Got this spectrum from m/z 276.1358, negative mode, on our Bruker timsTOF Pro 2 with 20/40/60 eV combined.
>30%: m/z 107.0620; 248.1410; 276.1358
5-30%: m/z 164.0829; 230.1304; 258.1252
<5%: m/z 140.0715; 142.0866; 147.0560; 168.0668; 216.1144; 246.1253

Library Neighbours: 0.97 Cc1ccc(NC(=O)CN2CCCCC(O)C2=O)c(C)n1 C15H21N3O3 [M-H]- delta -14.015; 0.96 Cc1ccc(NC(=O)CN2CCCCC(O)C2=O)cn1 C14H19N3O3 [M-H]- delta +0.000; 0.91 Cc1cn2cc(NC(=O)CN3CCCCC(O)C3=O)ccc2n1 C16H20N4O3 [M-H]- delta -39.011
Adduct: [M-H]-
Neutral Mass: 277.1426
Formula: C14H19N3O3
Fragments: 258.1252 C14H16N3O2-; 248.1410 C13H18N3O2-; 230.1304 C13H16N3O-; 164.0829 C8H10N3O-; 107.0620 C6H7N2-
Neutral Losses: H2O (water) to 258.1252, CO (carbon monoxide) to 248.1410
Smiles: c1ccc(NC(=O)CN2CCCCC(O)C2=O)c(C)n1
